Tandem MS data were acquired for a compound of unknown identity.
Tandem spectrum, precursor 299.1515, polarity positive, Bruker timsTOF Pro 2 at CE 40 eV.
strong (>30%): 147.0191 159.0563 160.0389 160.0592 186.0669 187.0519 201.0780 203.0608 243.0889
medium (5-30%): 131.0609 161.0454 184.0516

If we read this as [M+H]+, the neutral should be 299.1515 - 1.0073 = 298.1442 Da.
29 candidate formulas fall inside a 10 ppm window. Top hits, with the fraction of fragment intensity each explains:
C8H20ClFN8O +3.2 ppm, 61%
C16H18N4O2 +4.2 ppm, 85%
C8H22N6O4S +6.4 ppm, 74%
C11H19ClN8 +7.1 ppm, 81%
C9H15FN10O +9.4 ppm, 73%
Top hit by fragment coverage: C16H18N4O2 [+4.2 ppm, RDBE 10]
Annotated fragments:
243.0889 C12H11N4O2+, loss of butene (C4H8)
201.0780 C10H9N4O+, loss of C6H10O
161.0454 C7H5N4O+, loss of C9H14O
159.0563 C9H7N2O+, loss of C7H12N2O
131.0609 C8H7N2+, loss of C8H12N2O2
Observed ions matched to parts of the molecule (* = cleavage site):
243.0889 *Cc1nnc(-c2cnc3onc(C4CC4)c3c2)o1
159.0563 *c1cnc2onc(C3CC3)c2c1
Result: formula C16H18N4O2, SMILES CC(C)(C)Cc1nnc(-c2cnc3onc(C4CC4)c3c2)o1
